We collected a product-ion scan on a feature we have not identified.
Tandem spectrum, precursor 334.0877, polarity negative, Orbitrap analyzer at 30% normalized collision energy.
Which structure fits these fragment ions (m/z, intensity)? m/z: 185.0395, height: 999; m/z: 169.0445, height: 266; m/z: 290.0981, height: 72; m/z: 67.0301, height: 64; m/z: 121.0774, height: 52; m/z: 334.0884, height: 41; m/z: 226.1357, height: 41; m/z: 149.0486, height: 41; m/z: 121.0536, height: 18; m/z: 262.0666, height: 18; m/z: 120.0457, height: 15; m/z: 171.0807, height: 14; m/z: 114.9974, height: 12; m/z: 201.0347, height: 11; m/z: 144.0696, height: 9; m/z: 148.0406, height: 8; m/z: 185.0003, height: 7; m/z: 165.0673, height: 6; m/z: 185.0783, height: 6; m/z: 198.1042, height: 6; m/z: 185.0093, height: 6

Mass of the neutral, [M-H]- basis: 334.0877 + 1.0073 = 335.0950 Da
Tolerance 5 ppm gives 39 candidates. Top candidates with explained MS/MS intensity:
C12H18FN3O5S -0.4 ppm, 95%
C11H16F2N5O3P -2.7 ppm, 91%
C15H17N3O4S +3.0 ppm, 99%
C13H14FN7OS -4.4 ppm, 88%
On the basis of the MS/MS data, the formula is C15H17N3O4S (+3.0 ppm; 9 rings and double bonds).
Which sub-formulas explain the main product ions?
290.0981 C14H16N3O2S-, loss of carbon dioxide (CO2)
169.0445 C7H9N2OS-, loss of C8H7NO3
149.0486 C8H7NO2-, loss of C7H9N2O2S
121.0774 C7H9N2-, loss of C8H7NO4S
67.0301 C3H3N2-, loss of C12H13NO4S
This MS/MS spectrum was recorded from CN(c1ccc(C(=O)O)cc1)S(=O)(=O)c1ccnn1C1CCC1, which has the formula C15H17N3O4S.
